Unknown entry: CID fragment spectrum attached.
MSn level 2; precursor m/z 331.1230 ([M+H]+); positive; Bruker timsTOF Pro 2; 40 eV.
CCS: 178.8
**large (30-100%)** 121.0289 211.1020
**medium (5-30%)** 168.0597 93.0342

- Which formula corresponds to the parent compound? C16H18N4O2S
- Assigned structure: O=C(c1ccc(O)cc1)N1CCN(c2nnc(C3CC3)s2)CC1
